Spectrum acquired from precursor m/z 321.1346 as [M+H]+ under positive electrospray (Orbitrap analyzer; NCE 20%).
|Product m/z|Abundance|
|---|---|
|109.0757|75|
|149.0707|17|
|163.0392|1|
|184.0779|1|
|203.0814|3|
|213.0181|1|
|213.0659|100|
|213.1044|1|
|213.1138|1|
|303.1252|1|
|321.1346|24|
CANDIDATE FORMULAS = C18H16N4O2 (0.0 ppm), C15H20ClF3N2 (+1.9 ppm), C13H19F3N4S (-2.9 ppm), C15H17FN4O3 (-3.6 ppm); 27 CHNOPSFCl formulas within 5 ppm
FORMULA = C18H16N4O2
FRAGMENTS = 213.0659 C12H9N2O2+; 149.0707 C8H9N2O+; 109.0757 C6H9N2+
SMILES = Cc1cccnc1NC(=O)Cn1cnc(-c2ccccc2)cc1=O
